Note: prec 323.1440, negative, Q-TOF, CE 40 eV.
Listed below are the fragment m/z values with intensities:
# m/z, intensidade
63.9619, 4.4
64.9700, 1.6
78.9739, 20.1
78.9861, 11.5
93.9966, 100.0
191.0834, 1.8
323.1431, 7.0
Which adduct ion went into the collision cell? [M-H]-. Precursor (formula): C16H23N2O3S-. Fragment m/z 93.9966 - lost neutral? C15H19NO. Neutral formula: C16H24N2O3S. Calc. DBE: 6. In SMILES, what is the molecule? c1(C)ccc(C(=O)N2CCCCC2CNS(C)(=O)=O)c(C)c1.
